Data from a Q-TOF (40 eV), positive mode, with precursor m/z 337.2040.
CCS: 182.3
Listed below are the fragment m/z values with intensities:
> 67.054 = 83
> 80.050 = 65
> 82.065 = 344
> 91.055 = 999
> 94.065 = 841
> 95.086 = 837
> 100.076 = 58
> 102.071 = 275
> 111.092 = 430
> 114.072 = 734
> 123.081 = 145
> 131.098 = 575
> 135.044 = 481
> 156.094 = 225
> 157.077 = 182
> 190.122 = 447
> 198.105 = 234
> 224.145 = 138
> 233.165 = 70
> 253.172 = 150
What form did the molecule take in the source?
[M+H]+
Deduce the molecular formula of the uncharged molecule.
C17H25FN4O2
Structure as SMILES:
Cc1nc(CN2CC(F)CC2CNC(=O)CC2=CCCCC2)no1
